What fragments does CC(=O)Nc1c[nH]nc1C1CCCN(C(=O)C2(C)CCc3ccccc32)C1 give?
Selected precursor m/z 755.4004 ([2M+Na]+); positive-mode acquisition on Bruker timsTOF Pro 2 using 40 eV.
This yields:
intense, > 30 %:
389.1951 [C21H26N4NaO2+]
